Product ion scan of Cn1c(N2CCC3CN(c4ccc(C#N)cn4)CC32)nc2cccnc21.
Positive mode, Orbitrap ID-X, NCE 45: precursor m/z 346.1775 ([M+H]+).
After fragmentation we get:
198.102:100[C12H12N3+] 346.177:28[C19H20N7+] 227.129:24[C13H15N4+] 161.082:14[C8H9N4+] 170.071:13[C10H8N3+] 79.054:9[C6H7+] 149.082:9[C7H9N4+] 172.087:7[C10H10N3+] 120.055:7[C6H6N3+] 132.055:6[C7H6N3+] 67.054:4[C5H7+] 134.071:4[C7H8N3+] 201.113:3[C11H13N4+] 215.129:2[C12H15N4+] 148.074:2[C7H8N4+]
